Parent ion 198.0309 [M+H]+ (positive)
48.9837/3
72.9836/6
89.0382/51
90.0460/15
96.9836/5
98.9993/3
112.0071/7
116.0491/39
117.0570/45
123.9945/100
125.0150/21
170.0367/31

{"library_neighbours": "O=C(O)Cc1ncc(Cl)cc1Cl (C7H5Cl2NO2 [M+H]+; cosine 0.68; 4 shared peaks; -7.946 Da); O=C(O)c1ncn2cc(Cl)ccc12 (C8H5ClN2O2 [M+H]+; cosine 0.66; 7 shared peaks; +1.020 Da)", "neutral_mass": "197.0244", "formula": "C9H8ClNO2", "fragments": "170.0367 C8H9ClNO+, 123.9945 C6H3ClN+, 117.0570 C8H7N+, 116.0491 C8H6N+, 96.9836 C5H2Cl+", "neutral_losses": "CO (carbon monoxide) to 170.0367", "smiles": "O=C(O)c1cc(C2CC2)c(Cl)cn1", "instrument": "Orbitrap ID-X", "collision_energy": "60% (normalized)"}
